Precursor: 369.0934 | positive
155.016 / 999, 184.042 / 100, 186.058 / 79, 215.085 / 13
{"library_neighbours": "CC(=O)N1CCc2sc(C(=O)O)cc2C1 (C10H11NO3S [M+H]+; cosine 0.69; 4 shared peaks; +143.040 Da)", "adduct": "[M+H]+", "candidate_formulas": "C9H15ClF2N10S (+0.8 ppm), C16H20N2O4S2 (-0.9 ppm), C10H19F3N2O7S (-1.0 ppm), C18H15F3O5 (-2.8 ppm); 74 CHNOPSFCl formulas within 5 ppm", "formula": "C16H20N2O4S2", "fragments": "186.058 C8H12NO2S+, 184.042 C8H10NO2S+, 155.016 C7H7O2S+", "smiles": "Cc1sc(C(=O)O)cc1CN(C)C(C)c1ccc(S(N)(=O)=O)cc1", "instrument": "Orbitrap ID-X", "collision_energy": "20% (normalized)"}
